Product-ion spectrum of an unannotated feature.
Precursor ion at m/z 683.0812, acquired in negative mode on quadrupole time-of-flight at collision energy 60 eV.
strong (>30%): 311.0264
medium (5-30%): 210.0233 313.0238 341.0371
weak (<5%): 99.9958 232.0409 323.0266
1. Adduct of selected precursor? [2M-H]-
2. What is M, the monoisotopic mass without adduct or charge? 342.0441
3. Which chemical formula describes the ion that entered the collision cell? C28H29Cl2N4O8S2-
4. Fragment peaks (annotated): 311.0264 C13H12ClN2O3S-, 210.0233 C9H8NO3S-, 99.9958 C4H3ClN-
5. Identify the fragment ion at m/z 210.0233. C9H8NO3S-
6. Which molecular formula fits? C14H15ClN2O4S
7. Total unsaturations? 8
8. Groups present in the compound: amide, sulfone, alcohol, benzene ring, aryl chloride
9. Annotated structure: C(=O)(NCc1ccc(S(=O)(=O)CCO)cc1)c1cc(Cl)c[nH]1
